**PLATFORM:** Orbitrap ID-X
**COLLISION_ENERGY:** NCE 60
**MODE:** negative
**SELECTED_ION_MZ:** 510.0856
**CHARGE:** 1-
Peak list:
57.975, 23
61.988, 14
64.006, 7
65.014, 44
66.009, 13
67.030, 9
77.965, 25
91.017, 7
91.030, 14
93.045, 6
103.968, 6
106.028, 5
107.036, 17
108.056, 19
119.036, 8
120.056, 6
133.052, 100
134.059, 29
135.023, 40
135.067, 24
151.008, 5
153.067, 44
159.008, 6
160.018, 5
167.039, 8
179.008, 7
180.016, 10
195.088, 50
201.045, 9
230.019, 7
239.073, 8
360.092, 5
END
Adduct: [M+Cl]-
What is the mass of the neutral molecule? 475.1160
Identify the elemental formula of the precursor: C18H23ClF2N5O4S2-
Peak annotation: 135.023 C3H7N2O2S-, 103.968 CN2O2S-, 77.965 NO2S-, 57.975 CNS-
Identify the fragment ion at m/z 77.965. NO2S-
Neutral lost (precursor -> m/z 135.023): C15H16ClF2N3O2S
Predicted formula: C18H23F2N5O4S2
Class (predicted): Thioethers / Aryl thioethers
Candidate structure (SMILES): CC(Nc1cc(NS(=O)(=O)N2CCC2)nc(SCc2cccc(F)c2F)n1)C(O)CO
